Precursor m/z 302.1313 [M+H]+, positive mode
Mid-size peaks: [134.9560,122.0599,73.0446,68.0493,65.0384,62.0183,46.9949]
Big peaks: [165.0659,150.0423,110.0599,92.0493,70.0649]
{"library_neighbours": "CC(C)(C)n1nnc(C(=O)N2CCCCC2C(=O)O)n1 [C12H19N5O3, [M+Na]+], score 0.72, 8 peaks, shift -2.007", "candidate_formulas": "C8H23N5O3S2 (-0.7 ppm), C13H17F2N3O3 (+0.7 ppm), C10H18F3N3O4 (-3.0 ppm); 17 CHNOPSFCl formulas within 5 ppm", "formula": "C13H17F2N3O3", "diagnostic_ions": "70.0649 = pyrrolinium (proline/pyrrolidine immonium)", "smiles": "COc1ccc(C)nc1NC(=O)N1CCC(OC(F)F)C1", "instrument": "Orbitrap ID-X", "collision_energy": "NCE 60%"}
